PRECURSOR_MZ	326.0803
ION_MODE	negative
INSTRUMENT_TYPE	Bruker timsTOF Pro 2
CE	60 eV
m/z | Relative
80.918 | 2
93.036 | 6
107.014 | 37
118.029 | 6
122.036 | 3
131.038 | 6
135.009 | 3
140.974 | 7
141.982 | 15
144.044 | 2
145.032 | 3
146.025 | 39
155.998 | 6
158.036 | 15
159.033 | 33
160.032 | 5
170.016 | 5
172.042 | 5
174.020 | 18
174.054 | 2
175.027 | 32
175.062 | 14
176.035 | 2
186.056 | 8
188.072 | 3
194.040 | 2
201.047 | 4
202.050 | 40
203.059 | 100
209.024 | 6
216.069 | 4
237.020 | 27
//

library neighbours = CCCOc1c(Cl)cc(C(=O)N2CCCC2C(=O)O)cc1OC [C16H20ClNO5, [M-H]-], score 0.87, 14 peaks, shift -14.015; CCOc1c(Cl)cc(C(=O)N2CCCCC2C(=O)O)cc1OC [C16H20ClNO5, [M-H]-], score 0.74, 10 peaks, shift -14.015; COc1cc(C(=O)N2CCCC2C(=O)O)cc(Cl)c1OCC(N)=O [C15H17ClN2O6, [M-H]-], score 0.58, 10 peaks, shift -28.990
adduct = [M-H]-
formula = C15H18ClNO5
smiles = CCOc1c(Cl)cc(C(=O)N2CCCC2C(=O)O)cc1OC
